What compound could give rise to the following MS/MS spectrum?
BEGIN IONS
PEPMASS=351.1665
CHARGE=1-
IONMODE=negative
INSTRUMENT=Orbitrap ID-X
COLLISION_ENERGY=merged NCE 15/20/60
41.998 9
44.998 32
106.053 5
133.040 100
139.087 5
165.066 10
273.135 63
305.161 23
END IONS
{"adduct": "[M+HCOO]-", "formula": "C15H22N4O3", "smiles": "CNC1(CNC(=O)Nc2cccc(NC(=O)OC)c2)CCC1"}
